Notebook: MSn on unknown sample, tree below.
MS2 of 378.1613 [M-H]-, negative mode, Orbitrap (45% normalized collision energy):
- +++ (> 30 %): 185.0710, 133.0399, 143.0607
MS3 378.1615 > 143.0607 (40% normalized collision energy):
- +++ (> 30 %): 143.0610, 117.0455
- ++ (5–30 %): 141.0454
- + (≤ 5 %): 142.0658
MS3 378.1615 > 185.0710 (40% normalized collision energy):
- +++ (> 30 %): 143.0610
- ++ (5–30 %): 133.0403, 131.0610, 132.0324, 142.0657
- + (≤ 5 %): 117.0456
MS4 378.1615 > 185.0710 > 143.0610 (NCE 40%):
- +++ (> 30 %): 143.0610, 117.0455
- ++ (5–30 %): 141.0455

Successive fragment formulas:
C22H21FN3O2- -(C13H14FNO2)-> C9H7N2-
C22H21FN3O2- -(C11H12FNO)-> C11H9N2O- -(C2H2O)-> C9H7N2-
Question: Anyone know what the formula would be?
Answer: C22H22FN3O2
Question: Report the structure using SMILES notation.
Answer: O=C(CCCN1CC=C(n2c(=O)[nH]c3ccccc32)CC1)c1ccc(F)cc1
Question: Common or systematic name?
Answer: droperidol
